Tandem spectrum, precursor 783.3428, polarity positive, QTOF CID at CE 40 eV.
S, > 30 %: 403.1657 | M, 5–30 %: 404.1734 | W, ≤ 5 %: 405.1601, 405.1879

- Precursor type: [2M+Na]+
- Molecular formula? C19H28N2O4S
